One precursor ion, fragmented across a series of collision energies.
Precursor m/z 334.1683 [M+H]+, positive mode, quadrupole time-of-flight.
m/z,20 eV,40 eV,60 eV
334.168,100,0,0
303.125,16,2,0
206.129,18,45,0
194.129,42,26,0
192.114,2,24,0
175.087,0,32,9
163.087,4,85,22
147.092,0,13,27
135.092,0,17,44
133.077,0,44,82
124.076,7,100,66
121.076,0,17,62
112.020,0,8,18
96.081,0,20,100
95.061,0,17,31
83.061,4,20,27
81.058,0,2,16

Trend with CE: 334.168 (C16H21FN5O2+) dominant early, 96.081 (C6H10N+) dominant late.
fragments: 303.125 C15H16FN4O2+; 206.129 C11H16N3O+; 192.114 C10H14N3O+; 163.087 C9H11N2O+; 147.092 C9H11N2+; 135.092 C8H11N2+; 133.077 C8H9N2+; 124.076 C7H10NO+
formula: C16H20FN5O2
smiles: CN1C(=O)CCC(CNC(=O)c2cc(F)c[nH]2)C1c1nccn1C
